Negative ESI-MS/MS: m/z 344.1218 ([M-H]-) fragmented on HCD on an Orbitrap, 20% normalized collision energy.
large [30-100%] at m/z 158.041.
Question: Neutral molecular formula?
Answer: C18H17F2N3O2
Question: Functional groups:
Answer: urea; benzene ring; indole
Question: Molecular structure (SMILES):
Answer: CCn1cc(NC(=O)Nc2ccc(OC(F)F)cc2)c2ccccc21
